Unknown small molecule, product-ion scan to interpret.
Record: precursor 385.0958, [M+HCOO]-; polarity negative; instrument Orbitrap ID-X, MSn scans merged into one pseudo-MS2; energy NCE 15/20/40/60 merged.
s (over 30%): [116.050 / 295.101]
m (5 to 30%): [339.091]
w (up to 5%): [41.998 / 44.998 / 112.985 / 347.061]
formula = C19H17ClN2O2
smiles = CCCN1C(=O)C(O)(c2c[nH]c3ccccc23)c2cc(Cl)ccc21
